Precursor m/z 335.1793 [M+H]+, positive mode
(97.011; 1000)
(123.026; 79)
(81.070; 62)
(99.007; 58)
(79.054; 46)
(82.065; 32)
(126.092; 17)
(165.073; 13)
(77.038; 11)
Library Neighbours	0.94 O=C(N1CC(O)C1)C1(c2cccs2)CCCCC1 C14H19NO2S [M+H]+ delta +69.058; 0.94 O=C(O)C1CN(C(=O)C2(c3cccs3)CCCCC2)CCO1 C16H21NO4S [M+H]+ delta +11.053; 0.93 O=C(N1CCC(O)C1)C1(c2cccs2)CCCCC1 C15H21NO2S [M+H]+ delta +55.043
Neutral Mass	334.1715
Candidate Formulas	C18H26N2O2S (+1.6 ppm), C8H24F2N8O2S (+2.8 ppm), C15H24F6O (-3.3 ppm), C19H27O3P (+6.7 ppm), C11H26F3N4O2P (-7.6 ppm); 40 CHNOPSFCl formulas within 10 ppm
Formula	C18H26N2O2S
Fragments	123.026 C7H7S+, 97.011 C5H5S+, 82.065 C5H8N+, 81.070 C6H9+, 79.054 C6H7+
Rdbe	7
Smiles	NC(=O)CC1CCN(C(=O)C2(c3cccs3)CCCCC2)CC1
Instrument	Bruker timsTOF Pro 2
Collision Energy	60 eV
Ccs	176.0
